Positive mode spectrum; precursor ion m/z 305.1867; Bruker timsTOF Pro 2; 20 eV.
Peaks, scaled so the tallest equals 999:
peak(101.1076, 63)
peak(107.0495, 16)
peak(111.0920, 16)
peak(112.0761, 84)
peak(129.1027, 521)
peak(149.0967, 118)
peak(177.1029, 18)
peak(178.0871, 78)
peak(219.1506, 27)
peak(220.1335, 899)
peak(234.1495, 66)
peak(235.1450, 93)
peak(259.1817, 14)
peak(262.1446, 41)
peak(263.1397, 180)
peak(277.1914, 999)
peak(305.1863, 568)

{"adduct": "[M+H]+", "candidate_formulas": "C14H25FN2O4 (-1.4 ppm), C17H24N2O3 (+2.4 ppm), C15H29O4P (-3.0 ppm), C17H24F4 (-6.5 ppm), C17H27ClF2 (+8.2 ppm); 15 CHNOPSFCl formulas within 10 ppm", "formula": "C17H24N2O3", "neutral_losses": "CO (carbon monoxide) to 277.1914", "smiles": "CC(C)Oc1cccc(CC(=O)N2CCNC(=O)C2(C)C)c1"}
